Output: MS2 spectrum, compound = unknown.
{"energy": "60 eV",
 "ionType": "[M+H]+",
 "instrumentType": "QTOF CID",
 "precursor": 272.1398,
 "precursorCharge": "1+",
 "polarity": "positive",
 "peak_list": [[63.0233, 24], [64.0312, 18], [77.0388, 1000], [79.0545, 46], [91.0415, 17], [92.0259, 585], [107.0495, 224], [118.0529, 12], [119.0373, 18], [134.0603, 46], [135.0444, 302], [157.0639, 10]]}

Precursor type [M+H]+; M(neutral) = 272.1398 - 1.0073 = 271.1325 Da.
Elemental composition C15H17N3O2 (+1.6 ppm, RDBE 9), picked from 19 formulas within 10 ppm.
Sub-formulas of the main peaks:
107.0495 C7H7O+, loss of C8H11N3O
92.0259 C4H2N3+, loss of C11H16O2
79.0545 C6H7+, loss of C9H11N3O2
77.0388 C6H5+, loss of C9H13N3O2; phenyl
Parts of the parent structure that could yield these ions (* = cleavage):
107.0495 *c1ccc(OC)cc1
79.0545 *c1ccc(*)cc1
77.0388 *c1ccc(*)cc1
The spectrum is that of 2-(4-methoxyphenyl)-5-[(2-methylpropyl)amino]-1,3-oxazole-4-carbonitrile, C15H17N3O2, SMILES COc1ccc(-c2nc(C#N)c(NCC(C)C)o2)cc1.
